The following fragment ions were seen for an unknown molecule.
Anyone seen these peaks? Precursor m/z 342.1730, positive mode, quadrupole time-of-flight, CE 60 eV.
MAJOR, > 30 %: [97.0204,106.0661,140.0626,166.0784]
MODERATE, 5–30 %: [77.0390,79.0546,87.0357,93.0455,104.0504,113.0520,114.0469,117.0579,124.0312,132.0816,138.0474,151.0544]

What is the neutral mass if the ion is [M+H]+? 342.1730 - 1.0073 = 341.1657 Da.
Formula: C18H20FN5O, +1.6 ppm, RDBE 11 (one of 37 candidates at 10 ppm).
Consistent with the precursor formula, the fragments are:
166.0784 C8H9FN3+, loss of C10H12N2O
140.0626 C6H7FN3+, loss of C12H14N2O
138.0474 C6H5FN3+, loss of C12H16N2O
124.0312 C5H3FN3+, loss of C13H18N2O
114.0469 C4H5FN3+, loss of C14H16N2O
97.0204 C4H2FN2+, loss of C14H19N3O
79.0546 C6H7+, loss of C12H14FN5O
77.0390 C6H5+, loss of C12H16FN5O; phenyl
Conclusion: 3-[4-(6-fluoropyrimidin-4-yl)piperazin-1-yl]-1-phenylpyrrolidin-2-one, C18H20FN5O, C1CN(C2CCN(c3ccccc3)C2=O)CCN1c1cc(F)ncn1.
